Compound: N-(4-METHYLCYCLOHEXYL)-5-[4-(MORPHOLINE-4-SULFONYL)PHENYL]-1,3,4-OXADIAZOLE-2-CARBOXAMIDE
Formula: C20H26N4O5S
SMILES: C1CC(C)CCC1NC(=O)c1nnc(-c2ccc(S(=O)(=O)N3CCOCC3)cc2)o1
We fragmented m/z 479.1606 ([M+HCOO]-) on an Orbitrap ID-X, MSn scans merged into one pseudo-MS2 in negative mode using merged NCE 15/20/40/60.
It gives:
large [above 30% of base peak]: 294.055 41.998. medium [5-30%]: 433.155 144.033 44.998. small [below 5%]: 101.027.
